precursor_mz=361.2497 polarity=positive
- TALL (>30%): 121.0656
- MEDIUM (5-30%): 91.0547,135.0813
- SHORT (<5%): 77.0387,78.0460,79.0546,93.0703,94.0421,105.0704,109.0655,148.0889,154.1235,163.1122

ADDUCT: [M+H]+
NEUTRAL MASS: 360.2413
CANDIDATE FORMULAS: C21H32N2O3 (+3.1 ppm), C19H29FN6 (-3.7 ppm), C21H32F4 (-4.4 ppm), C15H33N6O2P (+6.0 ppm); 20 CHNOPSFCl formulas within 10 ppm
FORMULA: C21H32N2O3
PRECURSOR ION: C21H33N2O3+
FRAGMENTS: 163.1122 C11H15O+; 135.0813 C9H11O+; 121.0656 C8H9O+; 109.0655 C7H9O+; 105.0704 C8H9+; 91.0547 C7H7+; 77.0387 C6H5+
DIAGNOSTIC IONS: 91.0547 = benzyl/tropylium, 77.0387 = phenyl
SMILES: COc1ccc(C(NC(=O)CN2CCOC3(CCCC3)C2)C(C)C)cc1
INSTRUMENT: Bruker timsTOF Pro 2
COLLISION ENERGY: 60 eV
CCS: 195.0
